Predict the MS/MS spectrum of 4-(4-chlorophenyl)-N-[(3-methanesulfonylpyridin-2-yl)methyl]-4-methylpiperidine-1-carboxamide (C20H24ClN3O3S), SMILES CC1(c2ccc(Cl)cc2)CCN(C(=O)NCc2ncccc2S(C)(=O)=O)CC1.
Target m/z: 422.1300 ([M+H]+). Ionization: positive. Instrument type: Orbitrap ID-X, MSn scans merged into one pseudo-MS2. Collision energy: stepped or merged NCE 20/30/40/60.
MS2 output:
53.0385:12 [C4H5+],
62.9898:17 [CH3OS+],
80.0494:28 [C5H6N+],
98.0963:15 [C6H12N+],
126.0549:12,
170.0270:100 [C7H8NO2S+],
210.1044:97 [C12H17ClN+],
213.0329:99 [C8H9N2O3S+]
